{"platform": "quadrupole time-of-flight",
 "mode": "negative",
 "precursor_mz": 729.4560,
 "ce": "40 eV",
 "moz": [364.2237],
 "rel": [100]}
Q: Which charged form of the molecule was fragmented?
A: [2M-H]-
Q: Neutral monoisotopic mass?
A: 365.2315
Q: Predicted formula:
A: C19H31N3O4
